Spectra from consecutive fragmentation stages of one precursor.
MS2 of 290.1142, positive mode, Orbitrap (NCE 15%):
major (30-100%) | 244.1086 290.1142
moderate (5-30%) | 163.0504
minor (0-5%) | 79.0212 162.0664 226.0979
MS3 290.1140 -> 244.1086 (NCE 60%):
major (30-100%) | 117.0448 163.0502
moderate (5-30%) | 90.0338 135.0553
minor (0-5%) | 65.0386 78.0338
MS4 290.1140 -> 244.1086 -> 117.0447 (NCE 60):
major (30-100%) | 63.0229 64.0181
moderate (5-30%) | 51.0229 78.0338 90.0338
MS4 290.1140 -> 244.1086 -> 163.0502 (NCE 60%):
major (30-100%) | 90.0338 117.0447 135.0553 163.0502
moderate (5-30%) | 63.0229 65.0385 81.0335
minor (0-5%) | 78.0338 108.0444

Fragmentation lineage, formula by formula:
C14H16N3O4+ -(CH2O2)-> C13H14N3O2+ -(C6H9NO2)-> C7H5N2+
Adduct	[M+H]+
Formula	C14H15N3O4
Smiles	O=C(NC1(C(=O)O)CCOCC1)c1cn2ccccc2n1
